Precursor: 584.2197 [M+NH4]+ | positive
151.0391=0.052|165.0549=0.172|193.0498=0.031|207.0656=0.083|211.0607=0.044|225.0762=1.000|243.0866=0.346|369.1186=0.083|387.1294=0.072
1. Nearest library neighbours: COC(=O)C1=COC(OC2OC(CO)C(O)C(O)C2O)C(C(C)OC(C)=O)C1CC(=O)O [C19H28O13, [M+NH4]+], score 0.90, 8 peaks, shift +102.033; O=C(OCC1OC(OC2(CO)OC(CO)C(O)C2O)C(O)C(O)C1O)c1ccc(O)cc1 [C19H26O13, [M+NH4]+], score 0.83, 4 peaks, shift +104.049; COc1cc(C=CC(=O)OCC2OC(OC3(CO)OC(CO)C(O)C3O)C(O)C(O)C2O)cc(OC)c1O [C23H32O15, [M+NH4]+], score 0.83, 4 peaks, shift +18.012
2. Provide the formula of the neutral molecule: C23H34O16
3. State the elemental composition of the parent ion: C23H38NO16+
4. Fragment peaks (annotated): 369.1186 C17H21O9+; 243.0866 C11H15O6+; 225.0762 C11H13O5+; 207.0656 C11H11O4+; 165.0549 C9H9O3+
5. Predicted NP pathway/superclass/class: Terpenoids / Monoterpenoids / Secoiridoid monoterpenoids
6. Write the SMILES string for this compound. COC(=O)C1=COC(OC2OC(CO)C(O)C(O)C2O)C(=CC)C1CC(=O)OC1OC(CO)C(O)C(O)C1O
7. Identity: Methyl glucooleoside
8. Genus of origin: Syringa
9. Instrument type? Orbitrap ID-X
10. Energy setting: NCE 15
